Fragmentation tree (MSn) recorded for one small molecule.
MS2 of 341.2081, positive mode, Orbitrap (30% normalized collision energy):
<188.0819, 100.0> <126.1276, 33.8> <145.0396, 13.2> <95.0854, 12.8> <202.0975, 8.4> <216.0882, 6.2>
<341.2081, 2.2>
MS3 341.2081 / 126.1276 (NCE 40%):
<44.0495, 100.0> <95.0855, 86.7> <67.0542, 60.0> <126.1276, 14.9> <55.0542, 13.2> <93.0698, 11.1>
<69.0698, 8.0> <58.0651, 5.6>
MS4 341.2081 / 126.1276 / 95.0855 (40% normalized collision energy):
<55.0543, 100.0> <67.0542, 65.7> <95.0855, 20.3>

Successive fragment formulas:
C18H25N6O+, minus C10H9N5O gives C8H16N+, minus CH5N gives C7H11+
ADDUCT	[M+H]+
FORMULA	C18H24N6O
SMILES	C1CN(C(=O)c2cncc(-n3ccnn3)c2)C2(CCCCC2)CN1C
NAME	4-methyl-1-[5-(1H-1,2,3-triazol-1-yl)pyridine-3-carbonyl]-1,4-diazaspiro[5.5]undecane
